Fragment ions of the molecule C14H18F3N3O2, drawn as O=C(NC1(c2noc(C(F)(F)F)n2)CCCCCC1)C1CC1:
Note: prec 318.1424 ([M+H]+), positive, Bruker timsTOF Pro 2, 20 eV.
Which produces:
86.061 100 C4H8NO+
250.117 54 C10H15F3N3O+
112.113 53 C7H14N+
318.143 39 C14H19F3N3O2+
69.034 26 C4H5O+
180.139 20
233.091 9 C10H12F3N2O+
